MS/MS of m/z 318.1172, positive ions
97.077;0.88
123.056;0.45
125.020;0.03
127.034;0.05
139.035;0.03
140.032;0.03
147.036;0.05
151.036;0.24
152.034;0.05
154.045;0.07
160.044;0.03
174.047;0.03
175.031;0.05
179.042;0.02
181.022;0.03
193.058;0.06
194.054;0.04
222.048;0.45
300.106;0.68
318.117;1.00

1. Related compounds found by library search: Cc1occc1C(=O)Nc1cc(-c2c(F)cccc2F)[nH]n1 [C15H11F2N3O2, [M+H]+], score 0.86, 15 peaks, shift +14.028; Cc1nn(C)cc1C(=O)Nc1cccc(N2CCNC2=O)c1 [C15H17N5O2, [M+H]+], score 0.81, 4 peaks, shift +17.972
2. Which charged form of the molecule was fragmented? [M+H]+
3. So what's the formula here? C15H13F2N5O
4. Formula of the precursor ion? C15H14F2N5O+
5. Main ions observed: 300.106 C15H12F2N5+; 123.056 C6H7N2O+; 97.077 C5H9N2+
6. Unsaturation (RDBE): 11
7. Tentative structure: Cc1cc(C(=O)Nc2cc(-c3c(F)cccc3F)[nH]n2)n(C)n1
8. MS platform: Bruker timsTOF Pro 2
9. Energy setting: stepped 20/40/60 eV
10. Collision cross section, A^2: 174.8
